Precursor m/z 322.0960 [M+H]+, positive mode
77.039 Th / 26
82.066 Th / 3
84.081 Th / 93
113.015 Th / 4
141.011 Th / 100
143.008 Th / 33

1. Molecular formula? C15H16ClN3O3
2. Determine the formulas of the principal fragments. 141.011 C7H6ClO+, 84.081 C5H10N+, 77.039 C6H5+
3. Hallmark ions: 84.081 = tetrahydropyridinium (piperidine type); 77.039 = phenyl
4. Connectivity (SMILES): O=C(Cc1ccc(O)cc1Cl)N1CCCCC1c1ncon1
5. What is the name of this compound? 2-(2-chloro-4-hydroxyphenyl)-1-[2-(1,2,4-oxadiazol-3-yl)piperidin-1-yl]ethan-1-one
6. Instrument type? Bruker timsTOF Pro 2
7. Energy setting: 60 eV
8. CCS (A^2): 169.7
